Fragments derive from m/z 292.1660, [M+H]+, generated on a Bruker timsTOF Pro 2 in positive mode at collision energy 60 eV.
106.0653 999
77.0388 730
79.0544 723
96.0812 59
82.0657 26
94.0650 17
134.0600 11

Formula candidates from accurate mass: C15H21N3O3 (+1.5 ppm), C13H26NO4P (-4.2 ppm), C10H22ClN7O (+4.4 ppm), C9H22N7O2P (+5.0 ppm), C15H24ClF2N (+7.5 ppm); 14 CHNOPSFCl formulas within 10 ppm. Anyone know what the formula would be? C15H21N3O3. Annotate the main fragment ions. 106.0653 C7H8N+; 79.0544 C6H7+; 77.0388 C6H5+. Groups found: amide, alcohol, pyridine, piperidine. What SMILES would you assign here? Cc1ccc(C(=O)N2CCCC(O)(CC(N)=O)C2)nc1C.
